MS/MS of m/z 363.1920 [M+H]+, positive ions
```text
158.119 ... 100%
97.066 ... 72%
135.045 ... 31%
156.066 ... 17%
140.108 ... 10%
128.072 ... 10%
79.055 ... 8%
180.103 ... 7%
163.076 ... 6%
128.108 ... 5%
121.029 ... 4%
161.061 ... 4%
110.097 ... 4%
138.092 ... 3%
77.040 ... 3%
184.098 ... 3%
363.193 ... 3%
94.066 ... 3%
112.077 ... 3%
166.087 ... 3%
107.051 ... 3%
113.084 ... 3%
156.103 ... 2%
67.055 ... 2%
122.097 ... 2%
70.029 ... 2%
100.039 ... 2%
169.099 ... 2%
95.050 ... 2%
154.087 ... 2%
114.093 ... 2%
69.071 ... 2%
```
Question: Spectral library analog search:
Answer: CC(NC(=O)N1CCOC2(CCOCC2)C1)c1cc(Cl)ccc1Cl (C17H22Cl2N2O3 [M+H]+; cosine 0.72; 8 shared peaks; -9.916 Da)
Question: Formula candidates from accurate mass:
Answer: C19H26N2O5 (+1.5 ppm), C22H25F3O (-2.8 ppm), C11H27FN4O8 (+9.5 ppm), C15H28FN4O3P (-9.9 ppm); 57 CHNOPSFCl formulas within 10 ppm
Question: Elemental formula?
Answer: C19H26N2O5
Question: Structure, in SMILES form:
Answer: O=C(NCCC1COc2ccccc2O1)N1CCOC2(CCOCC2)C1
Question: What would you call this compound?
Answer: N-[2-(2,3-dihydro-1,4-benzodioxin-2-yl)ethyl]-1,9-dioxa-4-azaspiro[5.5]undecane-4-carboxamide
Question: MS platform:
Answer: Bruker timsTOF Pro 2
Question: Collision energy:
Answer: 40 eV
Question: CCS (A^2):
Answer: 187.1
